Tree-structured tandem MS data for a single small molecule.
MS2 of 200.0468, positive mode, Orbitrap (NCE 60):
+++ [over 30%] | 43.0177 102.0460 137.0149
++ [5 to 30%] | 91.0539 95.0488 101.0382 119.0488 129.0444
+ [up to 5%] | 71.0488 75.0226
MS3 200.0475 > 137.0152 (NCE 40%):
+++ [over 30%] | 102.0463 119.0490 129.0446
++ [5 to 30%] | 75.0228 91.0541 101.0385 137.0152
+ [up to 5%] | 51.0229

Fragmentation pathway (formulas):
C9H11ClNO2+ -(CH5NO2)-> C8H6Cl+
Q: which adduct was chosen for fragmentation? [M+H]+
Give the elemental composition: C9H10ClNO2
Identify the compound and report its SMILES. CC(N)(C(=O)O)c1ccc(Cl)cc1
